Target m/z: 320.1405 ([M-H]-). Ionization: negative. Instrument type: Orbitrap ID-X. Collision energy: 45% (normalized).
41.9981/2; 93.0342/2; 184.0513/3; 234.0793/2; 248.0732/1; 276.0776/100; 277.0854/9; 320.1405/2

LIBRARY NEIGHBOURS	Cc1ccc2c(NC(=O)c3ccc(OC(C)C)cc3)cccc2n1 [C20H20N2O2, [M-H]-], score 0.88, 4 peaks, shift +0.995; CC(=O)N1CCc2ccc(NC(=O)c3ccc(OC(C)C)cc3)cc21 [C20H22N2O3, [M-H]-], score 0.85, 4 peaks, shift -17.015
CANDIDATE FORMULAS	C19H19N3O2 (+0.2 ppm), C9H17F2N9O2 (+1.4 ppm), C14H19F4N3O (+4.2 ppm); 18 CHNOPSFCl formulas within 5 ppm
FORMULA	C19H19N3O2
FRAGMENTS	277.0854 C16H11N3O2-, 276.0776 C16H10N3O2-
GROUPS	amide; benzene ring; pyrazole
SMILES	CC(C)Oc1ccc(C(=O)Nc2cccc(-c3ccn[nH]3)c2)cc1
